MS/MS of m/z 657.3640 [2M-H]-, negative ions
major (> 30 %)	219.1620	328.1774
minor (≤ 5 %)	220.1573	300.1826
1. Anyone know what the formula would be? C17H23N5O2
2. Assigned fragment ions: 328.1774 C17H22N5O2-, 300.1826 C16H22N5O-, 219.1620 C12H19N4-
3. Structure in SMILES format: N1(C(=O)Cc2ccon2)CC(c2nc(C(C)C)n[nH]2)C(C2CC2)C1
4. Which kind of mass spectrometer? Bruker timsTOF Pro 2
5. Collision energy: 40 eV
6. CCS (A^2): 257.4
